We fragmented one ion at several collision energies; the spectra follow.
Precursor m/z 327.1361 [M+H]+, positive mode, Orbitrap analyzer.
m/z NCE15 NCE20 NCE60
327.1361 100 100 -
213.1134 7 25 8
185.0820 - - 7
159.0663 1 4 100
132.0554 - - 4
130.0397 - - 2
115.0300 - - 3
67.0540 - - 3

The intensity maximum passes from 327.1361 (C16H16FN6O+) at low energy to 159.0663 (C8H7N4+) at high energy.
Question: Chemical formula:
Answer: C16H15FN6O
Question: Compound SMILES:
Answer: c1ccnc2ncnc(N3CCC(Oc4ncc(F)cn4)CC3)c12
